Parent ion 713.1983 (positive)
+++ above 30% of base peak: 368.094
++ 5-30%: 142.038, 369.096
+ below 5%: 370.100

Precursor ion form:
[2M+Na]+
What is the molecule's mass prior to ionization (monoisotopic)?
345.1037
Assigned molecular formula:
C16H13F2N5O2
Unsaturation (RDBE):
12
Name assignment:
2,4-difluoro-N-[2-({imidazo[1,2-a]pyrazin-8-yl}formamido)ethyl]benzamide
SMILES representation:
O=C(NCCNC(=O)c1nccn2ccnc12)c1ccc(F)cc1F
Instrument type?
Bruker timsTOF Pro 2
Which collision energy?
stepped 20/40/60 eV
CCS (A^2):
250.1
